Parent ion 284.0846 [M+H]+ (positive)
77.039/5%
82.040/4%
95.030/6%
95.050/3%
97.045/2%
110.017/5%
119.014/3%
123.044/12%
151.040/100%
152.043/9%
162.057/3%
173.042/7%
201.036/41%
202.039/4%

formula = C12H11F2N3O3
fragments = 201.036 C9H7F2O3+; 173.042 C8H7F2O2+; 151.040 C8H7O3+; 123.044 C7H7O2+; 77.039 C6H5+
diagnostic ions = 77.039 = phenyl
smiles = COc1cc(C(=O)Nc2cn[nH]c2)ccc1OC(F)F
instrument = Bruker timsTOF Pro 2
collision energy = 40 eV
ccs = 174.9
